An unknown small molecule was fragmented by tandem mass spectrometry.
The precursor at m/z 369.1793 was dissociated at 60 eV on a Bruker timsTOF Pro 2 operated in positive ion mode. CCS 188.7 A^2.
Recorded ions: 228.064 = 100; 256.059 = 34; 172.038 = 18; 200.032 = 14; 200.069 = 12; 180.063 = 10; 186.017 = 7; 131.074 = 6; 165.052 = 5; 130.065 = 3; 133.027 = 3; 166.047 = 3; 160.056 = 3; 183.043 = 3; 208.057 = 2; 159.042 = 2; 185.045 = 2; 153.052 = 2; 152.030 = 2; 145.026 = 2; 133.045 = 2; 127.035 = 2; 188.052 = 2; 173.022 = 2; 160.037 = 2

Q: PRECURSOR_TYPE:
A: [M+H]+
Q: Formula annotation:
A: C19H23F3N2O2
Q: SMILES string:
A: CC1CCCC(C)N1C(=O)c1cc(N2CCCC2=O)cc(C(F)(F)F)c1
